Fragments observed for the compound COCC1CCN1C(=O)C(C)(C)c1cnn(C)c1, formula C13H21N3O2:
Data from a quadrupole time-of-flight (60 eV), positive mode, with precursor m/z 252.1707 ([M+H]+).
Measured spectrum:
[80.0496, 28]
[81.0572, 22]
[82.0651, 14]
[83.0605, 85]
[95.0609, 100]
[96.0811, 11]
[107.0608, 14]
[123.0924, 70]
CCS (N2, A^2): 156.6
